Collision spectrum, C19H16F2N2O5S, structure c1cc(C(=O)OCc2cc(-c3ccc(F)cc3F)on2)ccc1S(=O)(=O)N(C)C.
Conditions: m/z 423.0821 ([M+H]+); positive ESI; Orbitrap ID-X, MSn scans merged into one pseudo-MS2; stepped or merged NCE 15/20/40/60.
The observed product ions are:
strong (>30%): 148.0754 212.0375
medium (5-30%): 42.0338 44.0494 75.0228 76.0306 77.0384 79.0540 91.0541 92.0162 104.0255 105.0571 120.0806
weak (<5%): 65.0384 93.0697 95.0490 104.0493 105.0332 141.0140 423.0821
